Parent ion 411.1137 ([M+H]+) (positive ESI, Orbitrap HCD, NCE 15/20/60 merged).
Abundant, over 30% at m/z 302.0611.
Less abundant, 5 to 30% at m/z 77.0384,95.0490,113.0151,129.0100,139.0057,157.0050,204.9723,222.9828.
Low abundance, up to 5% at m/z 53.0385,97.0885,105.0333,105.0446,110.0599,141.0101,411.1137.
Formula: C19H23ClN2O4S
Groups: methoxy; sulfonamide; benzene ring; pyridine; piperidine; aryl chloride
Smiles: c1cc(OC)c(S(=O)(=O)N2CCC(COc3ccncc3C)CC2)cc1Cl
